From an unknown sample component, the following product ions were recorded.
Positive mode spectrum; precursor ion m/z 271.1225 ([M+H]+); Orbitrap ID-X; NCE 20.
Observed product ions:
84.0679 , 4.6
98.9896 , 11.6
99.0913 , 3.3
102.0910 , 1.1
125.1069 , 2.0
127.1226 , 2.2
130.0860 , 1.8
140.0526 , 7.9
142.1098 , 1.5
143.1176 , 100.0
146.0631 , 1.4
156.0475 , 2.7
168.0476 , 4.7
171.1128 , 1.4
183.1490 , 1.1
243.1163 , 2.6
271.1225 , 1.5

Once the [M+H]+ adduct is accounted for, M = 271.1225 - 1.0073 = 270.1152 Da.
For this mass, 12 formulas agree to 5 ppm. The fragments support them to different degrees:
C11H18N4O2S +0.7 ppm, 100%
C10H20ClFN2O3 +2.1 ppm, 76%
C9H20FN2O4P +2.8 ppm, 79%
C8H19FN4O3S -3.6 ppm, 81%
C8H16F2N4O4 +4.7 ppm, 79%
Selected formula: C11H18N4O2S (error +0.7 ppm, RDBE 5).
So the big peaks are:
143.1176 C7H15N2O+, loss of C4H4N2OS
99.0913 C5H11N2+, loss of C6H8N2O2S
84.0679 C4H8N2+, loss of C7H11N2O2S
Confirmed: Cc1nnsc1C(=O)N1CCN(CC(C)O)CC1 (C11H18N4O2S).
